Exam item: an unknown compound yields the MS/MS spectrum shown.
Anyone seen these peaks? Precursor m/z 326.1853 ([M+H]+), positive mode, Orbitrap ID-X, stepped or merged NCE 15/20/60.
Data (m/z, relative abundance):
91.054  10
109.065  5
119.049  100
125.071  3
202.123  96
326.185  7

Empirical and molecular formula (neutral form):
C19H23N3O2
Translate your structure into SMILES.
Cc1cc(C)nc(OC2CCCN(C(=O)c3ccccc3C)C2)n1
